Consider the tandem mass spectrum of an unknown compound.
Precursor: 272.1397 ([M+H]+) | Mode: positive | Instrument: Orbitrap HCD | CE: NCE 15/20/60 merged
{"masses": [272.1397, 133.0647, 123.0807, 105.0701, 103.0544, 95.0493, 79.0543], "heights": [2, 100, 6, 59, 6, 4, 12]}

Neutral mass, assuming [M+H]+: 272.1397 - 1.0073 = 271.1324 Da.
Got 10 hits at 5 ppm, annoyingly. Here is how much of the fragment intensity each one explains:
C15H17N3O2 +1.3 ppm, 100%
C12H18FN3O3 -2.9 ppm, 100%
C13H22NO3P -4.8 ppm, 100%
Equal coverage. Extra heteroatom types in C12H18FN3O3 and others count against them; C15H17N3O2 stands (+1.3 ppm, RDBE 9).
Here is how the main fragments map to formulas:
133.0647 C9H9O+, loss of C6H9N3O
105.0701 C8H9+, loss of C7H9N3O2
103.0544 C8H7+, loss of C7H11N3O2
Pieces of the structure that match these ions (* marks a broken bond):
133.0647 *C(=O)c1cccc(C)c1C
105.0701 *c1cccc(C)c1C
103.0544 *c1cccc(C)c1C
Best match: Cc1cccc(C(=O)NCc2noc(C3CC3)n2)c1C [C15H17N3O2]
